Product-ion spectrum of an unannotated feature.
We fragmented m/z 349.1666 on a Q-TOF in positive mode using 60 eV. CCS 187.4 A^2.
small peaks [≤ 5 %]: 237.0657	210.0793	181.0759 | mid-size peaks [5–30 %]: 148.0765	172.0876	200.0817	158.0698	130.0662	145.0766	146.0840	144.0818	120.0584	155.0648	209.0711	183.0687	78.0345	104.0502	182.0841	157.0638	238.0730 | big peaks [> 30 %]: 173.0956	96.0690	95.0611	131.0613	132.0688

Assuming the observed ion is [M+H]+, M is 349.1666 - 1.0073 = 348.1593 Da.
Elemental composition C20H20N4O2 (+2.0 ppm, RDBE 13), picked from 63 formulas within 10 ppm.
Interpreting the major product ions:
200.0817 C11H10N3O+, loss of C9H11NO
172.0876 C10H10N3+, loss of C10H11NO2
148.0765 C9H10NO+, loss of C11H11N3O
144.0818 C10H10N+, loss of C10H11N3O2
130.0662 C9H8N+, loss of C11H13N3O2
96.0690 C5H8N2+, loss of C15H13N2O2
95.0611 C5H7N2+, loss of C15H14N2O2
Rough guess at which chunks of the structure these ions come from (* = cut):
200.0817 *C(=O)c1ccc(-n2nc(C)cc2C)nc1
172.0876 *c1ccc(-n2nc(C)cc2C)nc1
148.0765 *N(C)c1ccc2c(c1)CCO2
96.0690 *n1nc(C)cc1C
Here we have N-(2,3-dihydro-1-benzofuran-5-yl)-6-(3,5-dimethyl-1H-pyrazol-1-yl)-N-methylpyridine-3-carboxamide, C20H20N4O2, whose SMILES is Cc1cc(C)n(-c2ccc(C(=O)N(C)c3ccc4c(c3)CCO4)cn2)n1.
